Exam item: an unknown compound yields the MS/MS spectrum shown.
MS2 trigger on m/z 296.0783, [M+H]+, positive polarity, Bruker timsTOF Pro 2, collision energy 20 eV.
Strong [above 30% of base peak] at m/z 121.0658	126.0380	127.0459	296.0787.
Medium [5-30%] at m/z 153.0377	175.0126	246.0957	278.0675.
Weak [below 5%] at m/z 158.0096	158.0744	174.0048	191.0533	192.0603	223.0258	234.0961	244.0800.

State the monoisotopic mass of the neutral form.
295.0701
Precursor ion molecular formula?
C14H18NO2S2+
Seeing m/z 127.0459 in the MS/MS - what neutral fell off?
C8H9O2S
Write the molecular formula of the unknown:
C14H17NO2S2
Rings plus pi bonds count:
7
Functional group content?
methoxy; benzene ring; thiazole
What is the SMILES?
CCc1nc(CS(=O)Cc2cccc(OC)c2)cs1
